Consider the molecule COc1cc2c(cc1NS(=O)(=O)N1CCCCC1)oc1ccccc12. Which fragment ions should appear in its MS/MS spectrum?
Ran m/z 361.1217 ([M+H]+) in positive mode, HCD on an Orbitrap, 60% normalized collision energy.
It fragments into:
129.070 90
139.054 53 C11H7+
156.081 999 C11H10N+
166.065 54 C12H8N+
182.061 55 C12H8NO+
183.068 134
184.076 443 C12H10NO+
195.055 35
198.055 115 C12H8NO2+
